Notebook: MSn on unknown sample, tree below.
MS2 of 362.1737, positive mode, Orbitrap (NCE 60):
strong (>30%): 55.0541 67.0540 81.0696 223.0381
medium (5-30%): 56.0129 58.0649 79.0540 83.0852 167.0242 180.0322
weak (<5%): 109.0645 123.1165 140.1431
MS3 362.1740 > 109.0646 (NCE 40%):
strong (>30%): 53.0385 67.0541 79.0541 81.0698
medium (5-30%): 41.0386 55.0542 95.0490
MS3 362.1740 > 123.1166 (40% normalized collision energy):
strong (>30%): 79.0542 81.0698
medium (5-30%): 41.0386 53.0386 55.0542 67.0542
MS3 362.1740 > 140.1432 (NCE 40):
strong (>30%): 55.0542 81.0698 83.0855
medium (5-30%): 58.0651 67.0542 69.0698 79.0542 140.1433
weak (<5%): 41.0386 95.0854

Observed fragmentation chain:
C18H25ClN5O+ -(C11H16ClN5)-> C7H9O+
C18H25ClN5O+ -(C9H10ClN5O)-> C9H15+
C18H25ClN5O+ -(C9H7ClN4O)-> C9H18N+
{"adduct": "[M+H]+", "formula": "C18H24ClN5O", "smiles": "O=C(NCCc1cnc2c(Cl)cnn2c1)N1CC(C2CCCCC2)C1"}
